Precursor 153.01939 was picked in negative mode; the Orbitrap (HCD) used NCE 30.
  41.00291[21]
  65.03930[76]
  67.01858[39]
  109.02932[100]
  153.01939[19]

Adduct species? [M-H]-
Determine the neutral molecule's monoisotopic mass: 154.0266
Which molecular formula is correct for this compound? C7H6O4
Main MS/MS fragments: 109.02932 C6H5O2-; 65.03930 C5H5-
Translate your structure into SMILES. O=C(O)c1ccc(O)cc1O
State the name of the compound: 2,4-dihydroxybenzoic acid
Which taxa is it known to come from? Olea europaea
